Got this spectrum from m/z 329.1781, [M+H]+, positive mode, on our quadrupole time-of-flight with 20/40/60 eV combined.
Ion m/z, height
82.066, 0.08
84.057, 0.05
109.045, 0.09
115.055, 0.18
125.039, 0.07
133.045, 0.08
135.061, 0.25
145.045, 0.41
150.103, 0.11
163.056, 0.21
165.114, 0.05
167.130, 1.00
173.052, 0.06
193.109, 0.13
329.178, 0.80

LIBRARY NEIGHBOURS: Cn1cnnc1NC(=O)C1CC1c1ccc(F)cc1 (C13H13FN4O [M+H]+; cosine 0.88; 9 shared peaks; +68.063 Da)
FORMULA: C18H21FN4O
PRECURSOR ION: C18H22FN4O+
DIAGNOSTIC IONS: 109.045 = fluorobenzyl
SMILES: Cn1cnnc1C1CCN(C(=O)C2CC2c2ccccc2F)CC1
